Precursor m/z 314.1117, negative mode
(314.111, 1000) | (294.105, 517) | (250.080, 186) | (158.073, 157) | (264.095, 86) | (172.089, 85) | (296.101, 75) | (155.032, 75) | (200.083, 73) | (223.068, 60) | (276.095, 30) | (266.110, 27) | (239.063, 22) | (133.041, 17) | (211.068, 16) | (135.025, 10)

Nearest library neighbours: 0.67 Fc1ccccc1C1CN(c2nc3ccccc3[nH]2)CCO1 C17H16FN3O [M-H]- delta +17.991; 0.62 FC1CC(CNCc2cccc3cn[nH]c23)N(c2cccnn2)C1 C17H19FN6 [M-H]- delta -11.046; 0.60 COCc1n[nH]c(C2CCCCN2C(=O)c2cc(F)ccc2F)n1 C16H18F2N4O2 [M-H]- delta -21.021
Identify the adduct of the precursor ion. [M-H]-
Formula: C17H15F2N3O
Losses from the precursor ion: FH (hydrogen fluoride) to 294.105
Proposed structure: Fc1ccc(C2CN(c3nc4ccccc4[nH]3)CCO2)c(F)c1
Structure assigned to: 2-[2-(2,4-difluorophenyl)morpholin-4-yl]-1H-1,3-benzodiazole
Instrument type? Bruker timsTOF Pro 2
Energy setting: 20 eV
Collision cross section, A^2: 174.3
